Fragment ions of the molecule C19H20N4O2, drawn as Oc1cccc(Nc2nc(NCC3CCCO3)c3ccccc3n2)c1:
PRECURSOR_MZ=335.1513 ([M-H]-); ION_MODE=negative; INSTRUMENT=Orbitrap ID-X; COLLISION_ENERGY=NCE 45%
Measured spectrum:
#MZ;intensity;Annotation
41.014;0.02;
41.998;0.07;
107.061;0.05;
108.045;0.34;C6H6NO-
117.045;0.26;
133.040;1.00;
142.040;0.24;C8H4N3-
189.102;0.02;
209.070;0.05;C13H9N2O-
217.097;0.03;
235.097;0.02;C14H11N4-
236.081;0.03;C14H10N3O-
251.092;0.84;C14H11N4O-
275.092;0.02;C16H11N4O-
335.149;0.22;C19H19N4O2-
